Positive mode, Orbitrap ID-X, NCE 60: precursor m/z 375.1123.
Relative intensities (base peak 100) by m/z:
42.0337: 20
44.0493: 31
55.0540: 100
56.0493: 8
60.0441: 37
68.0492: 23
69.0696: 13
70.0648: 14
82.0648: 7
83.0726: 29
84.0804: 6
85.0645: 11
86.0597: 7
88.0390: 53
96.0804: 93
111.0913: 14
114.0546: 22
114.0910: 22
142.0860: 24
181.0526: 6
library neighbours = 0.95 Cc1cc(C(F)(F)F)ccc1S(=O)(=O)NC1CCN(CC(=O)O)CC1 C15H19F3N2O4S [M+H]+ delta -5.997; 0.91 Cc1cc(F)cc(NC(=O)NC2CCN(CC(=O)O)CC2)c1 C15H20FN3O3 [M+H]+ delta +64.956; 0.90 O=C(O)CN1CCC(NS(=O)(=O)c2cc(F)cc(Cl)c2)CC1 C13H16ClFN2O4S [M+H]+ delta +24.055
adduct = [M+H]+
neutral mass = 374.1067
candidate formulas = C13H22F3N2O3PS (+2.5 ppm), C10H15F5N8S (-2.8 ppm), C13H25F2N2O2PS2 (-3.4 ppm), C16H23ClN2O4S (-4.5 ppm); 68 CHNOPSFCl formulas within 5 ppm
formula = C16H23ClN2O4S
smiles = CC(C)c1ccc(Cl)c(S(=O)(=O)NC2CCN(CC(=O)O)CC2)c1
